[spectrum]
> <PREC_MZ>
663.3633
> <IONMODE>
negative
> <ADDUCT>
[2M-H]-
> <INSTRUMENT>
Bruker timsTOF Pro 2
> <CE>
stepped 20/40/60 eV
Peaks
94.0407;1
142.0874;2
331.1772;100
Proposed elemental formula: C17H24N4O3
Top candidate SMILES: O=C(O)C1CCCC(NC(=O)C2CCN(c3cnccn3)CC2)C1
